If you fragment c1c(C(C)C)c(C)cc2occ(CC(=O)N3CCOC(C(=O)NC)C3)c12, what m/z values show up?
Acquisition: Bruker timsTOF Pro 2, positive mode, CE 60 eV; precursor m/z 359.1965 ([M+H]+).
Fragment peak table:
big peaks [30-100%]: m/z 145.0654 [C10H9O+]	117.0705 [C9H9+]	172.0888 [C12H12O+]	187.1121 [C13H15O+]	115.0547 [C9H7+]
mid-size peaks [5-30%]: m/z 86.0604 [C4H8NO+]	144.0574 [C10H8O+]	91.0547 [C7H7+]	129.0701 [C10H9+]	171.0806 [C12H11O+]	143.0860 [C11H11+]	172.0523 [C11H8O2+]	173.0592 [C11H9O2+]	157.0657 [C11H9O+]	144.0923 [C11H12+]	128.0634 [C10H8+]
small peaks [0-5%]: m/z 131.0867 [C10H11+]	171.0456 [C11H7O2+]	159.1175 [C12H15+]	105.0697 [C8H9+]
Ion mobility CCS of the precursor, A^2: 186.6
